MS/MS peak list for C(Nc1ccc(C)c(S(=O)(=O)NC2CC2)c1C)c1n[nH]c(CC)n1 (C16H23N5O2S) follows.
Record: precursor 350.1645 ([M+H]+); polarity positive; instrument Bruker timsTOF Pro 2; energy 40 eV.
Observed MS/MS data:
	[98.072, 999] (C4H8N3+)
	[111.080, 764]
	[132.081, 757] (C9H10N+)
	[229.145, 585] (C13H17N4+)
	[110.072, 563] (C5H8N3+)
	[120.081, 491] (C8H10N+)
	[119.073, 463] (C8H9N+)
	[212.119, 456] (C13H14N3+)
	[118.065, 180] (C8H8N+)
	[214.121, 159]
	[174.104, 114]
	[147.092, 99]
	[158.085, 88]
	[202.134, 82]
	[215.128, 82] (C12H15N4+)
	[157.077, 76]
	[134.097, 65] (C9H12N+)
	[117.057, 64] (C8H7N+)
	[83.048, 60]
	[161.108, 47]
CCS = 174.9
